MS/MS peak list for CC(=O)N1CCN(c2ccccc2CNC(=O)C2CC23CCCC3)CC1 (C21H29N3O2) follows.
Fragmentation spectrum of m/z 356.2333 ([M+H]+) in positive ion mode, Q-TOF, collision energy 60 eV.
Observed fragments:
Peak: 120.081 / 1.00;
Peak: 146.097 / 0.99;
Peak: 174.116 / 0.51;
Peak: 118.066 / 0.51;
Peak: 175.123 / 0.50;
Peak: 131.073 / 0.30;
Peak: 163.124 / 0.25
Collision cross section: 190.3
